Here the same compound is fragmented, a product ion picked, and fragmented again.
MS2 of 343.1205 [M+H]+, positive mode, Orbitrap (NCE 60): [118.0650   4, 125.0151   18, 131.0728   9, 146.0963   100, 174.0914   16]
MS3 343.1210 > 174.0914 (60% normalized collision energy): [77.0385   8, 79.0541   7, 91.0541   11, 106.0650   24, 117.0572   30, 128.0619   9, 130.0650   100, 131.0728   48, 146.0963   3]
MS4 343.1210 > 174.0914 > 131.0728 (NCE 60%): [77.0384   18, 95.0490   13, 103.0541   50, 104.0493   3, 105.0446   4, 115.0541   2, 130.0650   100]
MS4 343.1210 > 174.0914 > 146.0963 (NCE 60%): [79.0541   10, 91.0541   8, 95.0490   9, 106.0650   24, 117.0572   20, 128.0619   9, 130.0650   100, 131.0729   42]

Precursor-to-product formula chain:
C19H20ClN2O2+ -(C8H8ClNO)-> C11H12NO+ -(C2H3O)-> C9H9N+
C19H20ClN2O2+ -(C8H8ClNO)-> C11H12NO+ -(CO)-> C10H12N+
{"formula": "C19H19ClN2O2", "smiles": "CC1(C)C(=O)N(CC(=O)NCc2ccccc2Cl)c2ccccc21", "name": "N-[(2-CHLOROPHENYL)METHYL]-2-(3,3-DIMETHYL-2-OXO-2,3-DIHYDRO-1H-INDOL-1-YL)ACETAMIDE"}
